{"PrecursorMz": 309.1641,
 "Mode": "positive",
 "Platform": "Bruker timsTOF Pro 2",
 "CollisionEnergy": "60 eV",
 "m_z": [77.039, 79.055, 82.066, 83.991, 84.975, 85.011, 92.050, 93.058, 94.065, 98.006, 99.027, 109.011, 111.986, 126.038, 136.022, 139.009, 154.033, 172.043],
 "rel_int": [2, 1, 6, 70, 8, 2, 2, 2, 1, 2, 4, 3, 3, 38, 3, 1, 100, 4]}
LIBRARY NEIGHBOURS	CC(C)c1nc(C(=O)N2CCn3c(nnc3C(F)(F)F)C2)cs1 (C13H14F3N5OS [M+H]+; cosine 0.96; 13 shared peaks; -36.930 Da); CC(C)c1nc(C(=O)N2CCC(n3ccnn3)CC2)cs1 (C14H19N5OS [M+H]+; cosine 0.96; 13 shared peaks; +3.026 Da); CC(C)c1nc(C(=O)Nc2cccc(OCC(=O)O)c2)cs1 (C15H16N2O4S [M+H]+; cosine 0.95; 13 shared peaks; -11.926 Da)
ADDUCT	[M+H]+
NEUTRAL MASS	308.1558
FORMULA	C16H24N2O2S
GROUPS	amide; piperidine; thiazole
SMILES	CC(C)c1nc(C(=O)N2CCC(C3CCCO3)CC2)cs1
